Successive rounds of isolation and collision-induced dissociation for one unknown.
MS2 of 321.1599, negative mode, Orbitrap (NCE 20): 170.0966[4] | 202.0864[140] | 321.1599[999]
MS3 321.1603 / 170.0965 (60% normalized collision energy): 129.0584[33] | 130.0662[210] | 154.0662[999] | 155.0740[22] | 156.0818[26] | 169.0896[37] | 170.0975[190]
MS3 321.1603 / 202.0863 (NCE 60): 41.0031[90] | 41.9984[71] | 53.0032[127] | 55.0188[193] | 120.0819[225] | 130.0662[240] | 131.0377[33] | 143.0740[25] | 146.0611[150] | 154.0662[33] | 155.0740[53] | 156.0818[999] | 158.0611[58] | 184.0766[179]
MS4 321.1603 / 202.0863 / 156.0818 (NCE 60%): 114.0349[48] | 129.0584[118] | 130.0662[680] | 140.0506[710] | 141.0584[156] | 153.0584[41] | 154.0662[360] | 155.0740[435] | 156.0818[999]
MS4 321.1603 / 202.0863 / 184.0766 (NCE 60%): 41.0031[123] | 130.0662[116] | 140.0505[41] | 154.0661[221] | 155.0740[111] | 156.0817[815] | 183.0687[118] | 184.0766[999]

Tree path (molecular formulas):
C20H21N2O2-, minus C8H9NO2 gives C12H12N-
C20H21N2O2-, minus C8H9N gives C12H12NO2-, minus CH2O2 gives C11H10N-
C20H21N2O2-, minus C8H9N gives C12H12NO2-, minus H2O gives C12H10NO-
{"adduct": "[M-H]-", "formula": "C20H22N2O2", "smiles": "Cc1cccc(C)c1NC(=O)C1CC(=O)N(Cc2ccccc2)C1"}
